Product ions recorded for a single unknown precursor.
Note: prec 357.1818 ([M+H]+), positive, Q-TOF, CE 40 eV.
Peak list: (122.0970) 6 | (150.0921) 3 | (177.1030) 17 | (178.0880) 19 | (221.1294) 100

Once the [M+H]+ adduct is accounted for, M = 357.1818 - 1.0073 = 356.1745 Da.
57 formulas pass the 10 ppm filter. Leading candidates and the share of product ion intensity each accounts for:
C17H25FN2O5 -0.6 ppm, 100%
C13H24N8O2S +0.6 ppm, 100%
C20H24N2O4 +2.6 ppm, 100%
Parsimony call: C20H24N2O4 (+2.6 ppm, RDBE 10) beats C17H25FN2O5, which covers the fragments equally but needs more heteroatom kinds.
Peak-by-peak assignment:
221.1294 C12H17N2O2+, loss of C8H8O2
178.0880 C10H12NO2+, loss of C10H13NO2
177.1030 C10H13N2O+, loss of C10H12O3
122.0970 C8H12N+, loss of C12H13NO4
The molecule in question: 4-(2-cyclohexyl-1,3-oxazole-4-carbonyl)-8-methoxy-2,3,4,5-tetrahydro-1,4-benzoxazepine (C20H24N2O4), SMILES COc1ccc2c(c1)OCCN(C(=O)c1coc(C3CCCCC3)n1)C2.
